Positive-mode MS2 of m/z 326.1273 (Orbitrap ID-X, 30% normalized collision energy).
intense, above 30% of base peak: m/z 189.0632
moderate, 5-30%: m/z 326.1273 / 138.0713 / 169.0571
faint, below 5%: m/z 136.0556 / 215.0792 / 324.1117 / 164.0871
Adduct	[M+H]+
Formula	C16H15F4N3
Rdbe	9
Smiles	Fc1ccc(N2CCN(c3ncccc3C(F)(F)F)CC2)cc1
